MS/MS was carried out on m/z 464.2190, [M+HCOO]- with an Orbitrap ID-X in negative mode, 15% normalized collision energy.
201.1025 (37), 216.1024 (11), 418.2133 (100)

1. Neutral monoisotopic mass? 419.2209
2. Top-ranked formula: C25H29N3O3
3. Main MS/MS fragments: 418.2133 C25H28N3O3-, 216.1024 C13H14NO2-, 201.1025 C12H13N2O-
4. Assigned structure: CC(C)c1ccc(NC(=O)C2CC(=O)N(c3cccc(NC(=O)C4CCC4)c3)C2)cc1
5. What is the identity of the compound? 1-(3-CYCLOBUTANEAMIDOPHENYL)-5-OXO-N-[4-(PROPAN-2-YL)PHENYL]PYRROLIDINE-3-CARBOXAMIDE
